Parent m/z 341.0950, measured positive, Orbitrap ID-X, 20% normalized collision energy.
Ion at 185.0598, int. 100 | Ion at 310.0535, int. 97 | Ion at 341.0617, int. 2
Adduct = [M+H]+
Candidate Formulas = C18H16N2O3S (-1.3 ppm), C11H10F6N6 (+1.8 ppm), C18H14ClFN4 (-4.1 ppm), C11H18F5O4P (+4.2 ppm), C10H15ClF2N6O3 (+4.4 ppm); 49 CHNOPSFCl formulas within 5 ppm
Formula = C18H16N2O3S
Fragments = 310.0535 C17H12NO3S+, 185.0598 C12H9O2+
Neutral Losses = CH5N (methylamine) to 310.0535
Smiles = CNC(=O)c1ccsc1NC(=O)c1cc2ccccc2cc1OC
